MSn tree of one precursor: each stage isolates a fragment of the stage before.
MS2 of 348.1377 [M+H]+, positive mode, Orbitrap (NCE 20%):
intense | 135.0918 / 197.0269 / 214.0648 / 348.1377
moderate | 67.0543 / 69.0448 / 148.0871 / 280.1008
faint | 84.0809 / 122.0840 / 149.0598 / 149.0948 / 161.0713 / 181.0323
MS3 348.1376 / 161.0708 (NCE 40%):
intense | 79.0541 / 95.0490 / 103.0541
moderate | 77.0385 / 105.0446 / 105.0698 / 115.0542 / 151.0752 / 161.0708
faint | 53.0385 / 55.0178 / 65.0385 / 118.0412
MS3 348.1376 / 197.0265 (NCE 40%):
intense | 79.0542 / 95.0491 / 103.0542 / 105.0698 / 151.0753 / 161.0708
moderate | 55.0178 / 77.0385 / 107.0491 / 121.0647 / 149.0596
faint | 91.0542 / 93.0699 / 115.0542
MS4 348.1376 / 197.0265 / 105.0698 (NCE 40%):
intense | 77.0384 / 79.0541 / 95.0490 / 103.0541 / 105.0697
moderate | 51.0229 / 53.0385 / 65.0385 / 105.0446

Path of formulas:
C17H22N3O3S+, minus C8H13N3 gives C9H9O3S+, minus CO3S gives C8H9+
- Formula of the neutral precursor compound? C17H21N3O3S
- What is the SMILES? C1(Cn2cccn2)CC(NS(=O)(=O)c2ccc3c(c2)CC(C)O3)C1
